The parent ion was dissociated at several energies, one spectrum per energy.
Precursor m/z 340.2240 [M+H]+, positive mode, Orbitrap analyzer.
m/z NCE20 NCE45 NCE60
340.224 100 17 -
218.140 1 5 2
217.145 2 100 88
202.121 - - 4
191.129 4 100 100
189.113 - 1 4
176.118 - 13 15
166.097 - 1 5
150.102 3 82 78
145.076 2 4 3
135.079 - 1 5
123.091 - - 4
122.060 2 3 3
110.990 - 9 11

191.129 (C10H15N4+) becomes the base peak at high energy, while 340.224 (C18H26N7+) holds that role at low energy.
Based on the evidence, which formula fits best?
C18H25N7
Structure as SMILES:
CCc1cc(N2CCN(c3nccc(N4CCCC4)n3)CC2)ncn1
